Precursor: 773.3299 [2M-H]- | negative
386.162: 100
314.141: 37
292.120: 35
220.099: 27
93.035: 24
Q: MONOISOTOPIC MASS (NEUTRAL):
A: 387.1682
Q: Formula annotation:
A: C21H25NO6
Q: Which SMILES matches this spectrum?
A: Cc1oc(C(=O)N(CCC(=O)O)C2CCOCC2)cc1COc1ccccc1
Q: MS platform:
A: Bruker timsTOF Pro 2
Q: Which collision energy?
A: stepped 20/40/60 eV
Q: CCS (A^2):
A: 278.6
